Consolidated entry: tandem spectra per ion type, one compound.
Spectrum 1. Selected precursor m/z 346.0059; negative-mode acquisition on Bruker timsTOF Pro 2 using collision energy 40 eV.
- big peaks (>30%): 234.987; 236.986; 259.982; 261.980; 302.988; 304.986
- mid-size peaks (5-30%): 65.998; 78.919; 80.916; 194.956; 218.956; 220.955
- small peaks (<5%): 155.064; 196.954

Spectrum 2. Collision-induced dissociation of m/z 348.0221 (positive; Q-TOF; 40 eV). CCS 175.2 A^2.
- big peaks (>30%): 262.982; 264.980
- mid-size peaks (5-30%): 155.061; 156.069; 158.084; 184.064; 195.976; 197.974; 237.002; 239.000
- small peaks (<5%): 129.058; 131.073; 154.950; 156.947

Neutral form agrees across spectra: 347.0132 from 346.0059 as [M-H]-, 347.0148 from 348.0221 as [M+H]+.
Neutral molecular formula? C12H10BrN7O. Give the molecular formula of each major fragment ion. from the [M-H]- precursor, 259.982 C11H7BrN3-; 234.987 C10H8BrN2-; 218.956 C9H4BrN2-; 78.919 Br-. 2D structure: Cc1c(C(=O)Nc2nnn[nH]2)cnn1-c1cccc(Br)c1.
